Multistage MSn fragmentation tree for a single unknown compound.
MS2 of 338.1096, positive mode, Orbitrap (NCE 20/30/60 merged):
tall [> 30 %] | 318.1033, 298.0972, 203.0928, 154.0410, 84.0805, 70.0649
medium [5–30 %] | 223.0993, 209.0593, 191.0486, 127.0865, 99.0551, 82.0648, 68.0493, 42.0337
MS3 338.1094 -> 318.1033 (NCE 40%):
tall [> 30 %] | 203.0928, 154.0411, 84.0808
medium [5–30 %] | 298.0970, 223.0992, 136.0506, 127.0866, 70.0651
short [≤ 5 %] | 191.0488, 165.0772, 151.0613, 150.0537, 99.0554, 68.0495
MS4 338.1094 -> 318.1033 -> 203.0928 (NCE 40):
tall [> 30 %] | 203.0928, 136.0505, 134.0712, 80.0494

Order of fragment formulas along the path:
C11H18F2N5O3S+ -(FH)-> C11H17FN5O3S+ -(CH6FNO2S)-> C10H11N4O+
Question: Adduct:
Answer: [M+H]+
Question: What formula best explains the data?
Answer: C11H17F2N5O3S
Question: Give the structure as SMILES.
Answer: n1cc(NC(=O)N2CCC(S(=O)(=O)NC)C2)c(C(F)F)n1C
